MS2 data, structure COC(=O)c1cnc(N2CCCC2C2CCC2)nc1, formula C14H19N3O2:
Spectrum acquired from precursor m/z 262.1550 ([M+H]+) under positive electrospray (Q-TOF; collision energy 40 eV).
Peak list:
67.0546=23% = C5H7+
79.0547=10% = C6H7+
81.0701=17% = C6H9+
122.0355=11% = C5H4N3O+
134.0351=13% = C6H4N3O+
137.0351=9% = C6H5N2O2+
154.0616=16% = C6H8N3O2+
166.0616=100% = C7H8N3O2+
CCS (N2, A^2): 161.0
